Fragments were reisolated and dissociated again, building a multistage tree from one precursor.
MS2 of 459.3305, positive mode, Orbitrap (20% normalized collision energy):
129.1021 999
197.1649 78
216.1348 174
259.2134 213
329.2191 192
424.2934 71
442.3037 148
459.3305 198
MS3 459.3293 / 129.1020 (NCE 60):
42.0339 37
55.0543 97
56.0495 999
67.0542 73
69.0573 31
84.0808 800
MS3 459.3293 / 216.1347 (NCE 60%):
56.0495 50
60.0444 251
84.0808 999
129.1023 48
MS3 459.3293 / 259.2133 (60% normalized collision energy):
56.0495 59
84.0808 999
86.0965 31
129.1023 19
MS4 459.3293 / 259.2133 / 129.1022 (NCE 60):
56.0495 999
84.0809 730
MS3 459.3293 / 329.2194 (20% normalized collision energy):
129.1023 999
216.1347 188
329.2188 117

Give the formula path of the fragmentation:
C21H43N6O5+, minus C15H30N4O4 gives C6H13N2O+
C21H43N6O5+, minus C12H25N3O2 gives C9H18N3O3+
C21H43N6O5+, minus C9H16N2O3 gives C12H27N4O2+, minus C6H14N2O gives C6H13N2O+
C21H43N6O5+, minus C6H14N2O gives C15H29N4O4+
Adduct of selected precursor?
[M+H]+
MolecularFormula:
C21H42N6O5
Enter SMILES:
CC(C)CC(N)C(=O)NC(CO)C(=O)NC(CCCCN)C(=O)NC(CC(C)C)C(N)=O
Identified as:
LSKL, Inhibitor of Thrombospondin (TSP-1)
